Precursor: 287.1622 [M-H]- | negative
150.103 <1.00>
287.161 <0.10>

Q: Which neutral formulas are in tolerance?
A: C14H28N2S2 (+0.3 ppm), C14H20N6O (-1.3 ppm), C19H22F2 (+1.8 ppm), C9H20F4N6 (+3.2 ppm), C13H24N2O5 (+3.3 ppm); 6 CHNOPSFCl formulas within 5 ppm
Q: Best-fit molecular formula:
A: C14H20N6O
Q: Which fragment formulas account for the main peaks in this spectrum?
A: 150.103 C8H12N3-
Q: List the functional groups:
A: urea, pyrazole, pyrimidine
Q: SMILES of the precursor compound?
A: Cn1cc(CNC(=O)Nc2cnc(C(C)(C)C)nc2)cn1
Q: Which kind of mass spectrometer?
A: Orbitrap ID-X
Q: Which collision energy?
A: NCE 20
